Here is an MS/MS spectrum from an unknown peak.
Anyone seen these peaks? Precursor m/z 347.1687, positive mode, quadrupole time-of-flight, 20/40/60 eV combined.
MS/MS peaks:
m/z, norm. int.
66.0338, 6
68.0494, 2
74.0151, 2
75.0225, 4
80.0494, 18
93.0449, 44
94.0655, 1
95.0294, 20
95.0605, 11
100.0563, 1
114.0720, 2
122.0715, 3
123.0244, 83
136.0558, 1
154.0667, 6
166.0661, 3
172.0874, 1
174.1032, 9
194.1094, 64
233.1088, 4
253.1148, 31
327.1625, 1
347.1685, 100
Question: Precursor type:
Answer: [M+H]+
Question: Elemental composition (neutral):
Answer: C18H20F2N4O
Question: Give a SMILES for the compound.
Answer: CN(CC1CC(F)CN1Cc1cncnc1)C(=O)c1ccccc1F
